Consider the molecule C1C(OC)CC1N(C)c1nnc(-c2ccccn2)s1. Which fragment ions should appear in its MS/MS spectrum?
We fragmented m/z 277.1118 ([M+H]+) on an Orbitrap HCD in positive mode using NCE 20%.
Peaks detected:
strong (>30%): 277.112 [C13H17N4OS+]
medium (5-30%): 245.085 [C12H13N4S+] 193.054 [C8H9N4S+] 85.065 [C5H9O+]
weak (<5%): 55.054 [C4H7+]
